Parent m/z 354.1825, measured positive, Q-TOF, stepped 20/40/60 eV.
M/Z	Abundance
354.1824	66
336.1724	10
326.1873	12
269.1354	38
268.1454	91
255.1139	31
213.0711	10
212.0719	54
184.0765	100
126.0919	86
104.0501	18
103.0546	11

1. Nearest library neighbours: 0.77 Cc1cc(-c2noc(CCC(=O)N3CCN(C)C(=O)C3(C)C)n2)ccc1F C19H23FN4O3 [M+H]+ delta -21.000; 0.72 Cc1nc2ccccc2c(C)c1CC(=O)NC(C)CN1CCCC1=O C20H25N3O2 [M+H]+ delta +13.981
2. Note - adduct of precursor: [M+H]+
3. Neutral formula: C20H23N3O3
4. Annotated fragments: 268.1454 C16H18N3O+; 184.0765 C12H10NO+; 126.0919 C7H12NO+
5. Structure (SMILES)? CN1CCN(C(=O)c2nc(-c3ccccc3)oc2C2CC2)C(C)(C)C1=O
